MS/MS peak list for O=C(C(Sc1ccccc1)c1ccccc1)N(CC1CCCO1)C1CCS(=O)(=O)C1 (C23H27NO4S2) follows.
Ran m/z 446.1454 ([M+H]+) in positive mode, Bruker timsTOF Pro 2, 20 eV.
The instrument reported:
DOMINANT, over 30%: [199.0583 [C13H11S+], 446.1473 [C23H28NO4S2+]]
INTERMEDIATE, 5 to 30%: [218.0857 [C9H16NO3S+], 220.1015 [C9H18NO3S+], 336.1278 [C17H22NO4S+], 337.1352 [C17H23NO4S+]]
MINOR, up to 5%: [273.1735 [C17H23NO2+]]
Ion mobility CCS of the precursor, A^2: 199.8
